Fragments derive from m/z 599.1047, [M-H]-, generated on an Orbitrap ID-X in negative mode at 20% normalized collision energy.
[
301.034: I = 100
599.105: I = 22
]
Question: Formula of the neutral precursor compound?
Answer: C28H24O15
Question: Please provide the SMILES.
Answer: CC1OC(Oc2c(-c3ccc(O)c(O)c3)oc3cc(O)cc(O)c3c2=O)C(O)C(OC(=O)c2cc(O)c(O)c(O)c2)C1O
Question: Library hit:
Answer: 3''-Galloylquercitrin
